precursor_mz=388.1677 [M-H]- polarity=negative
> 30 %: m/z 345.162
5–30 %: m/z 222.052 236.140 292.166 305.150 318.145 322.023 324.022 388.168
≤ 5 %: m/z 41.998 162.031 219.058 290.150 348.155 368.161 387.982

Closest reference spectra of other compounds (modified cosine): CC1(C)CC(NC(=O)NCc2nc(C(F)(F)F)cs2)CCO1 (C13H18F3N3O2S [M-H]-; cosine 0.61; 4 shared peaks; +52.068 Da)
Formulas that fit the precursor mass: C11H26F2N7O4P (-0.6 ppm), C15H24F5N3O3 (+3.1 ppm), C17H25F2N3O5 (-3.2 ppm), C21H20FN7 (-3.7 ppm), C17H31ClF3NOS (-4.4 ppm); 50 CHNOPSFCl formulas within 5 ppm
Formula: C17H25F2N3O5
Top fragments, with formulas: 345.162 C16H23F2N2O4-, 292.166 C15H22N3O3-, 236.140 C12H18N3O2-
Class-specific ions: 41.998 = cyanate
Moieties: amide; alcohol; pyrimidine
Q: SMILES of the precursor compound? CCCC(CCC)C(=O)Nc1ccn(C2OC(CO)C(O)C2(F)F)c(=O)n1
MS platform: Orbitrap ID-X
Collision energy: NCE 20
